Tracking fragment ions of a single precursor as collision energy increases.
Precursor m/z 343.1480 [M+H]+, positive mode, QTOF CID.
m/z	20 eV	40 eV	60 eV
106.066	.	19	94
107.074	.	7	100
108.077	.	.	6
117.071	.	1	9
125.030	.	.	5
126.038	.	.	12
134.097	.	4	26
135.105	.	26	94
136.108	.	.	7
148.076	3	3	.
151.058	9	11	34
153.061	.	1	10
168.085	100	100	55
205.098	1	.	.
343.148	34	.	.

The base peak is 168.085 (C9H14NS+) when the collision energy is low and 107.074 (C7H9N+) when it is high.
{"fragments": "168.085 C9H14NS+, 151.058 C9H11S+, 134.097 C9H12N+, 126.038 C6H8NS+, 107.074 C7H9N+, 106.066 C7H8N+", "formula": "C19H22N2O2S", "name": "2-(4-acetamidophenyl)-N-(3-methyl-4,5,6,7-tetrahydro-1-benzothiophen-2-yl)acetamide", "smiles": "c1cc(NC(C)=O)ccc1CC(=O)Nc1sc2c(c1C)CCCC2"}
